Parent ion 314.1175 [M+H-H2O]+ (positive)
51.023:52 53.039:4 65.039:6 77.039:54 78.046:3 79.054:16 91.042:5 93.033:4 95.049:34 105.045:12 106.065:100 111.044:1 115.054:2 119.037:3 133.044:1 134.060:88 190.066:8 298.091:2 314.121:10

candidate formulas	C21H17NO3 (-0.2 ppm), C19H19F2NS (+0.5 ppm), C12H27FNO2PS2 (+0.9 ppm), C11H23F2N3O2S2 (+2.5 ppm), C15H18N5O2P (+2.9 ppm); 31 CHNOPSFCl formulas within 5 ppm
formula	C21H17NO3
fragments	134.060 C8H8NO+; 106.065 C7H8N+; 95.049 C6H7O+; 79.054 C6H7+; 77.039 C6H5+
smiles	CN(C(=O)c1ccccc1-c1ccccc1C(=O)O)c1ccccc1
instrument	Orbitrap ID-X, MSn scans merged into one pseudo-MS2
collision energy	merged NCE 20/30/40/60
